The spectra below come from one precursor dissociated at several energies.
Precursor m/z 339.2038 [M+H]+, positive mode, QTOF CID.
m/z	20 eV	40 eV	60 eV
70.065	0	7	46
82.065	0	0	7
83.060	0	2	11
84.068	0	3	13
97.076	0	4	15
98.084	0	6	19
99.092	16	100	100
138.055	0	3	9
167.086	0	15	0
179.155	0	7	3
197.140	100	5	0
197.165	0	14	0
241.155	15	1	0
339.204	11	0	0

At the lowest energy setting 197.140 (C9H17N4O+) is the base peak; at the highest, 99.092 (C5H11N2+) is.
{"fragments": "241.155 C12H21N2O3+, 197.165 C11H21N2O+, 197.140 C9H17N4O+, 99.092 C5H11N2+, 98.084 C5H10N2+, 97.076 C5H9N2+, 84.068 C4H8N2+, 83.060 C4H7N2+", "formula": "C16H26N4O4", "smiles": "CCc1nc(CN2CCN(C(=O)C(C(=O)O)C(C)(C)C)CC2)no1"}
